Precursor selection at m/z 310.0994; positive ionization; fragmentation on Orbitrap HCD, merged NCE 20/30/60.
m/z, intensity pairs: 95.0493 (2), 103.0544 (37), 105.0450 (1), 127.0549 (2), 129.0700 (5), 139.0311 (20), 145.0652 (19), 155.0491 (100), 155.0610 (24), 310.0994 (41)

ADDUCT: [M+H]+
NEUTRAL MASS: 309.0920
FORMULA: C19H16ClNO
RDBE: 12
GROUPS: amide, benzene ring, aryl chloride
SMILES: O=C(NCCc1cccc(Cl)c1)c1cccc2ccccc12
